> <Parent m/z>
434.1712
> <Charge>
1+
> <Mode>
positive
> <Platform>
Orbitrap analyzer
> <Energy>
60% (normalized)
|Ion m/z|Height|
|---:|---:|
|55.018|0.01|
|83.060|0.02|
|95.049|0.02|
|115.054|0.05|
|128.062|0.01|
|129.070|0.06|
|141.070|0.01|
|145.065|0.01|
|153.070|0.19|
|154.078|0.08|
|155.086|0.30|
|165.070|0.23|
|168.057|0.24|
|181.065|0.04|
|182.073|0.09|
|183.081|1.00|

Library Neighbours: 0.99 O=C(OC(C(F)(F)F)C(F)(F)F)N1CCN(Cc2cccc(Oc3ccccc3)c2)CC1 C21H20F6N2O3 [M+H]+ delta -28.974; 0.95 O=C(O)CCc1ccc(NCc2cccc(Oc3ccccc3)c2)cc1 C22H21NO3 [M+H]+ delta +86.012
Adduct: [M+H]+
Formula: C24H23N3O5
Precursor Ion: C24H24N3O5+
Fragments: 183.081 C13H11O+, 168.057 C12H8O+, 165.070 C13H9+, 155.086 C12H11+, 153.070 C12H9+
Class: Diphenylethers
Smiles: C1CN(Cc2cccc(Oc3ccccc3)c2)CCN1C(=O)Oc1ccc([N+](=O)[O-])cc1
